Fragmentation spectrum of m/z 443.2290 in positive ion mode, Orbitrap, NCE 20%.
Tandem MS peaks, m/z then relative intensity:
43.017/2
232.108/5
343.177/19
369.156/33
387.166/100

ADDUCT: [M+H]+
CANDIDATE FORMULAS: C19H26F4N8 (+0.2 ppm), C23H30N4O5 (+0.2 ppm), C18H31ClN8O3 (+2.2 ppm), C25H37Cl2FO (+2.7 ppm), C24H31FN4OS (+3.3 ppm); 60 CHNOPSFCl formulas within 5 ppm
FORMULA: C23H30N4O5
SMILES: CC(C)(C)OC(=O)N1CCCC(C(=O)Nc2cnn(CC3COc4ccccc4O3)c2)C1
